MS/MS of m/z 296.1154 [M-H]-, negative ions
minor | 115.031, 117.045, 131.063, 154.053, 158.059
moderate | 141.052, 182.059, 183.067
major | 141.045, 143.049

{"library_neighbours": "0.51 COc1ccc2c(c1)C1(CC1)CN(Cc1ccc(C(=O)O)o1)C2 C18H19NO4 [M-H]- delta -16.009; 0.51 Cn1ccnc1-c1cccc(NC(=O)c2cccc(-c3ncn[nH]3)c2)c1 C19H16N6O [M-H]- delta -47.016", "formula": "C15H15N5O2", "fragments": "183.067 C10H7N4-; 154.053 C10H6N2-; 141.045 C9H5N2-", "smiles": "Cc1cc(C(=O)Nc2cccc(-c3nncn3CC)c2)on1", "instrument": "Bruker timsTOF Pro 2", "collision_energy": "60 eV", "ccs": "174.2"}
